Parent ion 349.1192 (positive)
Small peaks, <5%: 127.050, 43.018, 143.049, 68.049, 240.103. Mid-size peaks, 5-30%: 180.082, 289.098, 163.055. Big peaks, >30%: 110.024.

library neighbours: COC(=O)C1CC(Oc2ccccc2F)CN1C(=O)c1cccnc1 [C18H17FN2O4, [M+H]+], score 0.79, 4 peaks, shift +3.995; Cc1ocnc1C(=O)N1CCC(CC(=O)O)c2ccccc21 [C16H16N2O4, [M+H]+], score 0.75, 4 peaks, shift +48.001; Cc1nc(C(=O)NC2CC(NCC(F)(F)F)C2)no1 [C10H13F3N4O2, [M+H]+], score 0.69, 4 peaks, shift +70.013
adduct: [M+H]+
candidate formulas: C17H17FN2O5 (-0.7 ppm), C10H17FN8O3S (-2.6 ppm), C12H26ClFN2O2S2 (+3.2 ppm), C11H26FN2O3PS2 (+3.7 ppm); 47 CHNOPSFCl formulas within 5 ppm
formula: C17H17FN2O5
fragments: 289.098 C15H14FN2O3+, 180.082 C10H11FNO+, 110.024 C5H4NO2+
smiles: c1(C)cc(C(=O)N2CC(Oc3ccccc3F)CC2C(=O)OC)no1
instrument: Orbitrap ID-X
collision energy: 30% (normalized)
